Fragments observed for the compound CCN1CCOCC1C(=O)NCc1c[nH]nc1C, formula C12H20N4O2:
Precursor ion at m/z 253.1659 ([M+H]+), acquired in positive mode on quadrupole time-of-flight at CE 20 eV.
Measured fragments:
Intense: 114.092	159.113
Moderate: 95.061	253.167
